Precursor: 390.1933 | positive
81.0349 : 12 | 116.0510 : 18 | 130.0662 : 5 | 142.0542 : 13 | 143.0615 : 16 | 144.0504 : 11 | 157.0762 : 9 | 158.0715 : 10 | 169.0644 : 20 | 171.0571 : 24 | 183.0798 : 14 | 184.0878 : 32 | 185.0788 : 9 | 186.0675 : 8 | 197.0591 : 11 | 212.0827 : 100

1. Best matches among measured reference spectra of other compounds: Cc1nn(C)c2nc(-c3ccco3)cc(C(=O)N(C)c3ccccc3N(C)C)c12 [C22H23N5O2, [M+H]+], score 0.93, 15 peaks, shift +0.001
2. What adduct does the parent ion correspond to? [M+H]+
3. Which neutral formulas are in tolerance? C22H23N5O2 (+2.2 ppm), C19H29F2NO3S (+6.2 ppm), C15H28N5O5P (+8.3 ppm), C14H24FN7O5 (+9.6 ppm); 75 CHNOPSFCl formulas within 10 ppm
4. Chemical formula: C22H23N5O2
5. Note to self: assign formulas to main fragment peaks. 212.0827 C12H10N3O+, 184.0878 C11H10N3+, 143.0615 C9H7N2+, 142.0542 C9H6N2+, 116.0510 C8H6N+
6. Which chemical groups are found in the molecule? amide; pyridine; furan; pyrazole
7. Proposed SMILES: C(c1ccccn1)N(C(=O)c1cc(-c2ccco2)nc2c1c(C)nn2C)C(C)C
8. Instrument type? Bruker timsTOF Pro 2
9. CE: 60 eV
10. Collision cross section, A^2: 196.8
